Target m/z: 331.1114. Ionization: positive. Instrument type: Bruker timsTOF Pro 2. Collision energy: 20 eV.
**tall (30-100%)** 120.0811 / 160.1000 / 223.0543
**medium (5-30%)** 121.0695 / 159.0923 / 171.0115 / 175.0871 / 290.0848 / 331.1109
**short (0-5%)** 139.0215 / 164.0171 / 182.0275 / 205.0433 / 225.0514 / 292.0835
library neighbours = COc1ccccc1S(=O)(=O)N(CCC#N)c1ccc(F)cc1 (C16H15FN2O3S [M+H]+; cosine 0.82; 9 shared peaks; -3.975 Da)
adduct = [M+H]+
candidate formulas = C17H18N2O3S (+0.9 ppm), C12H21F3N2OS2 (-1.9 ppm), C16H20ClFO4 (+2.1 ppm), C8H17F2N6O4P (+7.4 ppm); 72 CHNOPSFCl formulas within 10 ppm
formula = C17H18N2O3S
fragments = 290.0848 C15H16NO3S+, 223.0543 C10H11N2O2S+, 205.0433 C10H9N2OS+, 182.0275 C8H8NO2S+, 171.0115 C7H7O3S+, 160.1000 C10H12N2+, 159.0923 C10H11N2+, 120.0811 C8H10N+
rdbe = 10
smiles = COc1ccccc1S(=O)(=O)N(CCC#N)c1cccc(C)c1
